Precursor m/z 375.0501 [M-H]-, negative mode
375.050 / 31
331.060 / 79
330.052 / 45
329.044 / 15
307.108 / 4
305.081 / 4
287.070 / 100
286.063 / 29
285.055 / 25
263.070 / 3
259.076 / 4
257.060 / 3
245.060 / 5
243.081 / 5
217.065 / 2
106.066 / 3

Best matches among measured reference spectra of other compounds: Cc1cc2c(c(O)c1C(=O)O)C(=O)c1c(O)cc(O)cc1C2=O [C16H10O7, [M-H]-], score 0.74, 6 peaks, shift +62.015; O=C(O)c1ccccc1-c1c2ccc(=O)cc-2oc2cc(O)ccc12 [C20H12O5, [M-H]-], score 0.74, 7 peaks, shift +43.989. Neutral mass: 376.0583. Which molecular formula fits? C21H12O7. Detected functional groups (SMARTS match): carboxylic acid; lactone; phenol; benzene ring. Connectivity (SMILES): Oc1ccc2c(c1)Oc1cc(O)ccc1C21OC(=O)c2ccc(C(=O)O)cc21. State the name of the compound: 6-Carboxyfluorescein. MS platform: Orbitrap ID-X, MSn scans merged into one pseudo-MS2. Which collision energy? stepped or merged NCE 20/30/40/60.
